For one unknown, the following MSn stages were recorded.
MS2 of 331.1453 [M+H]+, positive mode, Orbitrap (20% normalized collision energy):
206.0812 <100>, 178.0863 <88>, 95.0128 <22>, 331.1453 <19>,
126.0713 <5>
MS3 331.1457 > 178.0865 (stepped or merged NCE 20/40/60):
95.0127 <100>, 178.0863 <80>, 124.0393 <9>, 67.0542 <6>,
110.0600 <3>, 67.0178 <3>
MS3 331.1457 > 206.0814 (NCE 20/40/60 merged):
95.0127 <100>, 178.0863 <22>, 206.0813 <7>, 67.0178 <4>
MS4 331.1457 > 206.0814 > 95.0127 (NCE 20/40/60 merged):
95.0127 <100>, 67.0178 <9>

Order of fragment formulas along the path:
C18H20FN2O3+ -(C8H8FNO)-> C10H12NO2+
C18H20FN2O3+ -(C7H8FN)-> C11H12NO3+ -(C6H9NO)-> C5H3O2+
{"formula": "C18H19FN2O3", "smiles": "CN(C(=O)C1CCN(C(=O)c2ccoc2)CC1)c1ccccc1F"}
